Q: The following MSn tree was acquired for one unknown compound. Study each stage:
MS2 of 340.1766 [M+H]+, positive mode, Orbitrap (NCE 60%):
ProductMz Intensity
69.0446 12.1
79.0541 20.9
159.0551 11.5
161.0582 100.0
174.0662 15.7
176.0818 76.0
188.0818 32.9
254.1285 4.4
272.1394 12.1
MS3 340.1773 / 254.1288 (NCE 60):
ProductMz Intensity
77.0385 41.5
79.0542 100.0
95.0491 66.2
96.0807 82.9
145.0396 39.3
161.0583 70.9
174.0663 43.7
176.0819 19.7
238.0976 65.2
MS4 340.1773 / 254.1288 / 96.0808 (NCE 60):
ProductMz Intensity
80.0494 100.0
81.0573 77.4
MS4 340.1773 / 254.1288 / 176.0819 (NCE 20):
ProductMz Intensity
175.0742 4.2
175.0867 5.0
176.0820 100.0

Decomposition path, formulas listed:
C18H22N5O2+, minus C3H6N2O gives C15H16N3O+, minus C9H6N2O gives C6H10N+
C18H22N5O2+, minus C3H6N2O gives C15H16N3O+, minus C6H6 gives C9H10N3O+
1. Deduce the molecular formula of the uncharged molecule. C18H21N5O2
2. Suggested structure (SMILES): COc1cccc2c(NC3CC(Cn4ccnc4)CC3O)ncnc12
